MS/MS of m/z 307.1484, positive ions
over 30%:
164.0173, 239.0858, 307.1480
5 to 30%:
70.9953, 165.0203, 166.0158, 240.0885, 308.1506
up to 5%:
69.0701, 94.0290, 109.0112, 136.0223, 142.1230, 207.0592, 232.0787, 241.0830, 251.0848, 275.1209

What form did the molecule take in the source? [M+H]+
What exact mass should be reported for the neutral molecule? 306.1402
Which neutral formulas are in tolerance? C9H22N8S2 (+0.8 ppm), C14H27O3PS (-2.4 ppm), C16H22N2O2S (+3.0 ppm), C10H22ClF3N4O (-7.5 ppm), C13H26N2O2S2 (-8.0 ppm); 33 CHNOPSFCl formulas within 10 ppm
Top-ranked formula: C16H22N2O2S
Determine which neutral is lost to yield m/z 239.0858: C5H8
Inferred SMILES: COCCN(Cc1csc(-c2ccco2)n1)C(C)C1CC1
Which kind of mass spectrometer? Bruker timsTOF Pro 2
Energy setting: stepped 20/40/60 eV
Collision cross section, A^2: 167.4
